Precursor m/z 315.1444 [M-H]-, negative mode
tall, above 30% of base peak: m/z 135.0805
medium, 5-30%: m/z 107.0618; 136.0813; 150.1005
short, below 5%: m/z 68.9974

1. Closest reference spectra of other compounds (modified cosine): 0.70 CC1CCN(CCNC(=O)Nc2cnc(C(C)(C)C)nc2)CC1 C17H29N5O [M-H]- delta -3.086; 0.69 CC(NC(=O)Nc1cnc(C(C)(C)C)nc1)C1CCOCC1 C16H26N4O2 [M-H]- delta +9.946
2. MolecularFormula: C14H19F3N4O
3. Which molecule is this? 1-[2-(dimethylamino)-6-methylpyridin-3-yl]-3-[1-(trifluoromethyl)cyclobutyl]urea
4. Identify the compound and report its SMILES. Cc1ccc(NC(=O)NC2(C(F)(F)F)CCC2)c(N(C)C)n1
5. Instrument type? Bruker timsTOF Pro 2
6. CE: 60 eV
7. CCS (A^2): 175.3
